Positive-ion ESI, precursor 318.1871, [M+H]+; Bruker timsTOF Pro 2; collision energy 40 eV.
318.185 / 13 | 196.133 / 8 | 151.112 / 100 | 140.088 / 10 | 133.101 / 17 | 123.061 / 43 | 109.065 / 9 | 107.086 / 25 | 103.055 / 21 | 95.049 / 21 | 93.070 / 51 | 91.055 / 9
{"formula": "C19H24FNO2", "fragments": "123.061 C8H8F+; 107.086 C8H11+; 93.070 C7H9+", "smiles": "O=C(NCCc1cccc(F)c1)C12CC3CC(CC(O)(C3)C1)C2"}
